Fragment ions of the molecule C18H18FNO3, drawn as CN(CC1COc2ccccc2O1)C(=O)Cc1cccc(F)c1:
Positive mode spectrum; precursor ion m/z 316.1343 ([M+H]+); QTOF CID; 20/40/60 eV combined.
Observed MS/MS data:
mz,intensity
70.0653,4
77.0384,4
83.0292,7
109.0451,77
121.0288,4
149.0602,5
180.1027,100
316.1348,38
